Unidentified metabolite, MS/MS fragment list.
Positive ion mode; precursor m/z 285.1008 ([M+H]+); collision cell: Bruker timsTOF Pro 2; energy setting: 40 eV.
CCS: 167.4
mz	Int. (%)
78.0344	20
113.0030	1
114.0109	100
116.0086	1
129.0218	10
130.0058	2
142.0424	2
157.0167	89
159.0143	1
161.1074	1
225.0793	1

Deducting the [M+H]+ adduct from the precursor gives 285.1008 - 1.0073 = 284.0935 Da.
Accurate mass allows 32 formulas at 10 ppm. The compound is C13H17ClN2O3 (+2.7 ppm, 6 rings plus double bonds).
Subformula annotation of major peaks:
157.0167 C6H6ClN2O+, loss of C7H12O2
129.0218 C5H6ClN2+, loss of C8H12O3
114.0109 C5H5ClN+, loss of C8H13NO3
78.0344 C5H4N+, loss of C8H14ClNO3
Everything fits CCC(CC)(CC(=O)O)NC(=O)c1ccncc1Cl, a C13H17ClN2O3 molecule.
